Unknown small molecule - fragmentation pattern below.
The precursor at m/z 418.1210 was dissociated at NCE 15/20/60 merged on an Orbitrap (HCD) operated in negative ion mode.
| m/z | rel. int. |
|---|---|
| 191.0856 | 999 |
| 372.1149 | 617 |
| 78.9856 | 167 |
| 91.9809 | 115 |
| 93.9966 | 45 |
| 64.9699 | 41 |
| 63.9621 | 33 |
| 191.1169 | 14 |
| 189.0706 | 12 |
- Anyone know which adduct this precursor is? [M+HCOO]-
- Mass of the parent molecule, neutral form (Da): 373.1227
- Annotated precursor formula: C17H25ClN3O5S-
- Assignment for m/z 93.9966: CH4NO2S-
- Which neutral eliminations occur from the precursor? CH2O2 (formic acid from the adduct) to 372.1149
- Candidate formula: C16H24ClN3O3S
- Any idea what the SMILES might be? CS(=O)(=O)NCC1CCCCN1C(=O)NCCc1ccc(Cl)cc1
